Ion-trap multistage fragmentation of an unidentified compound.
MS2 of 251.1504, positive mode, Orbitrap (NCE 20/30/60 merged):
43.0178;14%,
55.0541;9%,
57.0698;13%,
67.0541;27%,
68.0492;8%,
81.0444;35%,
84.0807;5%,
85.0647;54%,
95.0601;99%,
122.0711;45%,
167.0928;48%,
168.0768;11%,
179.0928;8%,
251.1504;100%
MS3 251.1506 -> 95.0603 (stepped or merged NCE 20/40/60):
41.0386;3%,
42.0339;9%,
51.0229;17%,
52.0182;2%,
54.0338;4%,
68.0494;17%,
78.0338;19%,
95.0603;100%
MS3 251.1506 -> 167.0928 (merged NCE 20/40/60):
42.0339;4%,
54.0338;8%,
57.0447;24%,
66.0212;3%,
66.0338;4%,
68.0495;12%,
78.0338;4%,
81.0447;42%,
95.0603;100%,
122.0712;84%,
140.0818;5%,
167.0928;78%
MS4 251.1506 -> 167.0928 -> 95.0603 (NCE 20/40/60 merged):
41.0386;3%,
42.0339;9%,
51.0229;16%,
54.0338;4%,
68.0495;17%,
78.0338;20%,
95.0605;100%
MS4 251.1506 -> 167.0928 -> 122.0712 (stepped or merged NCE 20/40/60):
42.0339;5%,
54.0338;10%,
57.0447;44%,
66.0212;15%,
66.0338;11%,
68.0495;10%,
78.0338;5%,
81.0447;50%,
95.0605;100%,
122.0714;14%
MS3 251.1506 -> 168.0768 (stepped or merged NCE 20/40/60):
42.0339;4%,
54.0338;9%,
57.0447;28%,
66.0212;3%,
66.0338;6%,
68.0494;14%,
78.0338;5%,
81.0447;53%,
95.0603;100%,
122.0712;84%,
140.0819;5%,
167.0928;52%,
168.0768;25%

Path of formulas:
C12H19N4O2+ -(C7H12N2O2)-> C5H7N2+
C12H19N4O2+ -(C5H8O)-> C7H11N4O+ -(C2H4N2O)-> C5H7N2+
C12H19N4O2+ -(C5H8O)-> C7H11N4O+ -(CH3NO)-> C6H8N3+
What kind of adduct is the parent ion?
[M+H]+
From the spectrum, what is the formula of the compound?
C12H18N4O2
Elucidated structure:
CNc1nc(C)cc(C(=O)NCC2CCCO2)n1
